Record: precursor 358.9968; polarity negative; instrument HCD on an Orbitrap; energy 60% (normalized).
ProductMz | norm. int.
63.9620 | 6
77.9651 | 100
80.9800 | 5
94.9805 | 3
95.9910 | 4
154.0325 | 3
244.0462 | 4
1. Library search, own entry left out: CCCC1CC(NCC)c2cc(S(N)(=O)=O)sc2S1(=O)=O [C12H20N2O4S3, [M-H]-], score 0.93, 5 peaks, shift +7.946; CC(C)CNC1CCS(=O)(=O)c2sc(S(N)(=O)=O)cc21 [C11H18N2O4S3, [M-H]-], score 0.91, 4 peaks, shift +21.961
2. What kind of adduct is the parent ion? [M+Cl]-
3. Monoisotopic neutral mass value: 324.0272
4. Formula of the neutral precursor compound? C10H16N2O4S3
5. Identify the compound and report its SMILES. CCNC1CC(C)S(=O)(=O)c2sc(S(N)(=O)=O)cc21
6. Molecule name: dorzolamide
